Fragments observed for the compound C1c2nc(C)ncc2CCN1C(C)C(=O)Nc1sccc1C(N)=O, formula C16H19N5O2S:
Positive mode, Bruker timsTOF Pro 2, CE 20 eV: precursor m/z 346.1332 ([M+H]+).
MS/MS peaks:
Mass|Height|Annotation
112.0966|3.0|
148.0882|51.6|C8H10N3+
149.0952|100.0|
176.1190|80.6|C10H14N3+
182.0272|13.0|C8H8NO2S+
204.1040|3.0|
204.1131|17.4|C11H14N3O+
346.1362|11.6|C16H20N5O2S+
Ion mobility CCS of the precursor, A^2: 169.2
